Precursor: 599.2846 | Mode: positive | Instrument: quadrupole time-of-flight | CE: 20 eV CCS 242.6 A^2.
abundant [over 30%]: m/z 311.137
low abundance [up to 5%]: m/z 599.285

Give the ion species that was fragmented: [2M+Na]+. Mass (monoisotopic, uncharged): 288.1474. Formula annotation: C16H20N2O3.
